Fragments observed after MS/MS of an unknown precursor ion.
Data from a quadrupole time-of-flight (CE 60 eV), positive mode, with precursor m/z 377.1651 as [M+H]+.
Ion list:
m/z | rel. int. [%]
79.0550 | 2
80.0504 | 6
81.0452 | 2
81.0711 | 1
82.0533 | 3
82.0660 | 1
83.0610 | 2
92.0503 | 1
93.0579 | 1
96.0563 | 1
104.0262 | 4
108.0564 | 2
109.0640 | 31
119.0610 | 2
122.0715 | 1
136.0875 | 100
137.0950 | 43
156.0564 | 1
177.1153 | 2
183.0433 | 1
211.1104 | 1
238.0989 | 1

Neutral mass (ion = [M+H]+): 377.1651 - 1.0073 = 376.1578 Da.
Got 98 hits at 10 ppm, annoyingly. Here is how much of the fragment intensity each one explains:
C18H22ClFN6 -0.1 ppm, 100%
C18H21F5N2O +1.1 ppm, 100%
C13H19F3N8O2 -1.3 ppm, 100%
C18H24N4O3S +2.4 ppm, 100%
Equally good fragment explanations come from C18H24N4O3S and C18H22ClFN6. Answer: C18H24N4O3S, with +2.4 ppm error and RDBE 9.
Identify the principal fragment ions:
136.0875 C7H10N3+, loss of C11H15NO3S
82.0533 C4H6N2+, loss of C14H19N2O3S
80.0504 C5H6N+, loss of C13H19N3O3S
Rough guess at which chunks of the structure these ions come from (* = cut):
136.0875 *Nc1cc2n(n1)CCCC2
Final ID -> CCN(CC)C(=O)c1ccc(S(=O)(=O)Nc2cc3n(n2)CCCC3)cc1 | C18H24N4O3S
